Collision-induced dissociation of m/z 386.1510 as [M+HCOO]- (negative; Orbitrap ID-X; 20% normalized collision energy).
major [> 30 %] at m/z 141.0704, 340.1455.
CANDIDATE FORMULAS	C22H19N3O (0.0 ppm), C11H21F6N3O2 (-2.9 ppm), C13H25ClFN3O4 (+3.0 ppm), C13H28ClN3O3S (-3.5 ppm), C17H19F4N3 (+3.8 ppm); 23 CHNOPSFCl formulas within 5 ppm
FORMULA	C22H19N3O
PRECURSOR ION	C23H20N3O3-
FRAGMENTS	340.1455 C22H18N3O-, 141.0704 C11H9-
SMILES	Cc1nc2ccc(NC(=O)Cc3cccc4ccccc34)cc2nc1C
